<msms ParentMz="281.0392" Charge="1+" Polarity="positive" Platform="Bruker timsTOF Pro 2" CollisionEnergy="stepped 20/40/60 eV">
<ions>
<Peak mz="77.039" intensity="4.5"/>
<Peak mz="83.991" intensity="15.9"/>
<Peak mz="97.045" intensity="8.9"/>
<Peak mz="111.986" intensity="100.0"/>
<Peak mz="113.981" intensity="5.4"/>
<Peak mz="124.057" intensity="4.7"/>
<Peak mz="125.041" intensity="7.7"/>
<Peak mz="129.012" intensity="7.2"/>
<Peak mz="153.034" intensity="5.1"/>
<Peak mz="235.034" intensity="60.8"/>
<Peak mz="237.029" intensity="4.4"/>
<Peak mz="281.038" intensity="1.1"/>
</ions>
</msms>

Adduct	[M+H]+
Neutral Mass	280.0318
Formula	C12H9FN2O3S
Diagnostic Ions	77.039 = phenyl
Rdbe	9
Name	2-(2-fluorophenyl)-2-[(1,3-thiazol-4-yl)formamido]acetic acid
Smiles	c1ccc(C(NC(=O)c2cscn2)C(=O)O)c(F)c1
